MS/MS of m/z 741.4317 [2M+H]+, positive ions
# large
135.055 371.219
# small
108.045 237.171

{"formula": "C19H26N6O2", "fragments": "371.219 C19H27N6O2+, 135.055 C7H7N2O+, 108.045 C6H6NO+", "groups": "amide, pyridine, pyrrolidine", "smiles": "CNc1ncccc1C(=O)N1CCC(C2CC2)C1c1n[nH]c(=O)n1C(C)C", "instrument": "Bruker timsTOF Pro 2", "collision_energy": "20/40/60 eV combined", "ccs": "263.8"}
